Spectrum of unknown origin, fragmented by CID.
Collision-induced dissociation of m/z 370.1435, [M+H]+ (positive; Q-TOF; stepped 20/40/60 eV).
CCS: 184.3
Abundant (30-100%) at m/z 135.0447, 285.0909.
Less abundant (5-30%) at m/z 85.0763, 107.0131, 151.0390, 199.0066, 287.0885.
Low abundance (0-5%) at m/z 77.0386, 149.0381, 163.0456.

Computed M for [M+H]+: 370.1435 - 1.0073 = 369.1362
Elemental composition C16H23N3O5S (+1.0 ppm, RDBE 7), picked from 88 formulas within 10 ppm.
Top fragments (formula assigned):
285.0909 C12H17N2O4S+, loss of C4H7NO
199.0066 C8H7O4S+, loss of C8H17N3O
135.0447 C8H7O2+, loss of C8H17N3O3S
107.0131 C6H3O2+, loss of C10H21N3O3S
85.0763 C4H9N2+, loss of C12H15NO5S
Result: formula C16H23N3O5S, SMILES CCCNC(=O)N1CCN(S(=O)(=O)c2ccc3c(c2)OCCO3)CC1
